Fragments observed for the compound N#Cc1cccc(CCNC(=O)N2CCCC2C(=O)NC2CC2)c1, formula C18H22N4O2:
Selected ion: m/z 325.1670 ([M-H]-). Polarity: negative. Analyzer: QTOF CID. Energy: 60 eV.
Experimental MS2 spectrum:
TALL (over 30%) | 125.0727 / 151.0878 / 153.1037
MEDIUM (5 to 30%) | 78.0342 / 82.0321 / 94.0303 / 98.0615 / 123.0571
